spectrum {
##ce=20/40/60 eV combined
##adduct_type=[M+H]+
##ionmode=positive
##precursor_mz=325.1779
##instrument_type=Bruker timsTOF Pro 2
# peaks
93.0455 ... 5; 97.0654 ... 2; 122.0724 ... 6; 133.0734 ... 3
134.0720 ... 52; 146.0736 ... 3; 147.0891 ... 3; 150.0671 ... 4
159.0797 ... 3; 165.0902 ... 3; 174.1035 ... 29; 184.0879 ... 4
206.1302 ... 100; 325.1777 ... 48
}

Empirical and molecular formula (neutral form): C17H20N6O
Please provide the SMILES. n1cnc(N2CC(OC)CC2CNc2ccc(C#N)nc2)cc1C
